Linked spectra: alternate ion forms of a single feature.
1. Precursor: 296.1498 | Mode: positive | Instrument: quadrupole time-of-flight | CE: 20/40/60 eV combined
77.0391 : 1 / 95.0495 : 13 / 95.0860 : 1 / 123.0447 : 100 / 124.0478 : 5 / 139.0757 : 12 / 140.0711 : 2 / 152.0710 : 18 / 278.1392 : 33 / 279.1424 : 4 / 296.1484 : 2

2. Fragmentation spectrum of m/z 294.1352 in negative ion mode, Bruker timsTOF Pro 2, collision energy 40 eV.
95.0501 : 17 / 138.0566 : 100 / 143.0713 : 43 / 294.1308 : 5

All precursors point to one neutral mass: 295.1425 from 296.1498 as [M+H]+, 295.1425 from 294.1352 as [M-H]-.
Q: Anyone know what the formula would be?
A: C15H21NO5
Q: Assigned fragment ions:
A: from the [M-H]- precursor, 143.0713 C7H11O3-; 138.0566 C7H8NO2-; 95.0501 C6H7O-
Q: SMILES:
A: Cc1cc(C)c(C(=O)NCC(C(=O)O)C2CCOCC2)o1
